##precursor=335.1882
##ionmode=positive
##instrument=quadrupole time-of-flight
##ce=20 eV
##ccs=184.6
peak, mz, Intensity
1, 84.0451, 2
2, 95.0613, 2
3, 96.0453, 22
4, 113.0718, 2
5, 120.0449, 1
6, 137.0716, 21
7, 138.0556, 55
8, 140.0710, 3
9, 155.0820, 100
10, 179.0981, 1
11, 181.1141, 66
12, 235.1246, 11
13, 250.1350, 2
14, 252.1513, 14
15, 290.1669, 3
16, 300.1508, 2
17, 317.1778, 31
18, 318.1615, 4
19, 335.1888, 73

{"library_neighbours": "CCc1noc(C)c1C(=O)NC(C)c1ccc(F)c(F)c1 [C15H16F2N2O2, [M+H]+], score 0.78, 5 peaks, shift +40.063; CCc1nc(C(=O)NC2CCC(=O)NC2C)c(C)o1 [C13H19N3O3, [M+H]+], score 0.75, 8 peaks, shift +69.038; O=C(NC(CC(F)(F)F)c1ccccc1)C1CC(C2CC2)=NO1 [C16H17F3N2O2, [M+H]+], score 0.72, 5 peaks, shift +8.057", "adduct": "[M+H]+", "neutral_mass": "334.1805", "formula": "C17H23FN4O2", "fragments": "181.1141 C10H14FN2+; 155.0820 C7H11N2O2+; 138.0556 C7H8NO2+", "rdbe": "8", "groups": "amide; primary amine; aniline nitrogen; benzene ring; piperazine; aryl fluoride", "smiles": "NC1(C(=O)NCCC(=O)N2CCN(c3ccc(F)cc3)CC2)CC1"}
